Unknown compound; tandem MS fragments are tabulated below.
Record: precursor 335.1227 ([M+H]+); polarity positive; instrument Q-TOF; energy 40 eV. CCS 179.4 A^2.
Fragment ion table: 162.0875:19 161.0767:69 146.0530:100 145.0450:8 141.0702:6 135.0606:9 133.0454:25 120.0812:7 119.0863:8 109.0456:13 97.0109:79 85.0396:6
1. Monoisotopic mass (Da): 334.1151
2. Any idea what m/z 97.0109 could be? C5H5S+
3. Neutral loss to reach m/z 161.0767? C6H10N2O2S
4. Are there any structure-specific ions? 109.0456 = fluorobenzyl
5. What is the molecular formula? C17H19FN2O2S
6. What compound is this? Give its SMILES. O=C(NCc1ccsc1)NCC1CCOC1c1ccc(F)cc1
